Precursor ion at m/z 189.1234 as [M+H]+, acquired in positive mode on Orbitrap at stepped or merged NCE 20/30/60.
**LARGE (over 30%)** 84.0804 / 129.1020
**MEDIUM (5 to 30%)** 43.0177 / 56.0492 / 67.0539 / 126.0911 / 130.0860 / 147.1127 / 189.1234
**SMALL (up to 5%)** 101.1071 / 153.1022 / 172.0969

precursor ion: C8H17N2O3+
formula: C8H16N2O3
smiles: CC(=O)NC(CCCCN)C(=O)O
